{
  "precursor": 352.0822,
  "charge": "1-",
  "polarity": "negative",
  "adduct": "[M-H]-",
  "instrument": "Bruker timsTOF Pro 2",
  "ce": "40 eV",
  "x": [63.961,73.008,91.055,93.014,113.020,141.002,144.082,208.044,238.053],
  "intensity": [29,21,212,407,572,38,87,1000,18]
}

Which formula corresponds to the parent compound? C17H17F2NO3S. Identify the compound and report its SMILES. O=S(=O)(NC1(c2ccc(F)cc2F)CCOCC1)c1ccccc1.
